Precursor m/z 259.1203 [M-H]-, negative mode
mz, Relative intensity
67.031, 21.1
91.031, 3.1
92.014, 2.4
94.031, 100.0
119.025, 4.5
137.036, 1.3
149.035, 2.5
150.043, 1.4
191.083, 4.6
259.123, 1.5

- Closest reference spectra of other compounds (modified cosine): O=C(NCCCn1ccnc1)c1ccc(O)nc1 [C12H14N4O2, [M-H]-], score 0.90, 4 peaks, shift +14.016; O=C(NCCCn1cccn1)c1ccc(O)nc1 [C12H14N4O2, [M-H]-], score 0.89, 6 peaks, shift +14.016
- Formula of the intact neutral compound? C13H16N4O2
- Determine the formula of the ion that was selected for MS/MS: C13H15N4O2-
- Fragment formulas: 191.083 C10H11N2O2-; 119.025 C6H3N2O-; 94.031 C5H4NO-; 91.031 C5H3N2-; 67.031 C3H3N2-
- Canonical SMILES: c1ccc(C(=O)NCC(C)Cn2cccn2)c(O)n1
- Instrument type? Bruker timsTOF Pro 2
- Energy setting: 40 eV
- CCS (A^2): 160.2
